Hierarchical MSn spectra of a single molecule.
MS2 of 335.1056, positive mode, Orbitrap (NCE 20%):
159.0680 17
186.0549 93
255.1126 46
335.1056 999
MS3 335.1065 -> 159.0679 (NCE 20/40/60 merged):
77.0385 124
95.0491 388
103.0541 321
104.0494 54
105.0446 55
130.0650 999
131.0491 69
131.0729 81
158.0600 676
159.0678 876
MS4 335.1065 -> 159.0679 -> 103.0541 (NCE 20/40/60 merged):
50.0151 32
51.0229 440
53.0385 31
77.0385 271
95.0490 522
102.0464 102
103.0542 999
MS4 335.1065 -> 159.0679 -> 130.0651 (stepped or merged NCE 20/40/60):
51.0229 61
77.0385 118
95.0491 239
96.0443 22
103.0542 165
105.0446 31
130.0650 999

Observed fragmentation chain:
C16H19N2O4S+ -(C6H10NO3S)-> C10H9NO+ -(CHO)-> C9H8N+
Adduct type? [M+H]+
From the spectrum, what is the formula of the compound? C16H18N2O4S
Canonical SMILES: Cc1nc(-c2ccco2)ccc1C(=O)N1CCC(S(C)(=O)=O)C1
